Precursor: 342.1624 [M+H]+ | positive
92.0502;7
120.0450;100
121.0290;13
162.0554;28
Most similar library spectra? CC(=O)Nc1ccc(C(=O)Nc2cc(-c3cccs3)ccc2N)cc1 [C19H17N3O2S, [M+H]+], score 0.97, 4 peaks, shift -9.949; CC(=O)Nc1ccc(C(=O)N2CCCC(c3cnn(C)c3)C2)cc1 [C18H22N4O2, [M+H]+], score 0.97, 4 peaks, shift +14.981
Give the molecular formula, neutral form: C19H20FN3O2
Annotate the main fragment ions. 162.0554 C9H8NO2+
Which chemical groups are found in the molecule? amide, aniline nitrogen, benzene ring, piperazine, aryl fluoride
Candidate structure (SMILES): CC(=O)Nc1ccc(C(=O)N2CCN(c3ccccc3F)CC2)cc1
Identify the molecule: N-{4-[4-(2-fluorophenyl)piperazine-1-carbonyl]phenyl}acetamide
Instrument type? Bruker timsTOF Pro 2
Collision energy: 40 eV
Collision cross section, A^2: 188.3
